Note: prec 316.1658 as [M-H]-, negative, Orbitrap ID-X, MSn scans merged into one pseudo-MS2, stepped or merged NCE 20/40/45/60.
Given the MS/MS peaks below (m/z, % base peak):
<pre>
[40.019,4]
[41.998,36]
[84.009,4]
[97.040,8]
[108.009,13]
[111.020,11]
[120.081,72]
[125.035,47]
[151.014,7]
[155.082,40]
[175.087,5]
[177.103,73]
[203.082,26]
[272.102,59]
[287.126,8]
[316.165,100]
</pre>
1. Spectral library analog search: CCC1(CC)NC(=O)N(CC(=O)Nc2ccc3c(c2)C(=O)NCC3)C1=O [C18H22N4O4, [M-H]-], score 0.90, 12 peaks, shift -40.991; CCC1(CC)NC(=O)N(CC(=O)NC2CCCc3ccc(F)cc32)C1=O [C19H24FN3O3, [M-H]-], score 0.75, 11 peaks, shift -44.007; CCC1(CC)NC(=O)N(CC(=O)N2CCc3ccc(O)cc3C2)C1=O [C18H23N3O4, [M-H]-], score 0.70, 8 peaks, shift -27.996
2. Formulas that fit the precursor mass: C11H24N7O2P (+0.5 ppm), C15H25F2N3S (-2.0 ppm), C10H20FN9O2 (+2.1 ppm), C17H23N3O3 (-2.7 ppm), C8H25FN7O3P (-3.1 ppm); 13 CHNOPSFCl formulas within 5 ppm
3. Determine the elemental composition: C17H23N3O3
4. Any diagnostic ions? 41.998 = cyanate
5. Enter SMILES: CCC1(CC)NC(=O)N(CC(=O)Nc2cc(C)cc(C)c2)C1=O
